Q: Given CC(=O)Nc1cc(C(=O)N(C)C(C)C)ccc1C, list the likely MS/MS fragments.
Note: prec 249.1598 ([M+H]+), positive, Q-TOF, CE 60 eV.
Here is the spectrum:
mz: 131.061 120.082 108.081 106.066 93.058 91.055 79.055 77.039
Abund: 0.21 0.06 0.38 0.13 1.00 0.22 0.21 0.49
ion: [C8H7N2+] [C8H10N+] [C7H10N+] [C7H8N+] - [C7H7+] - [C6H5+]
CCS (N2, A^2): 159.5
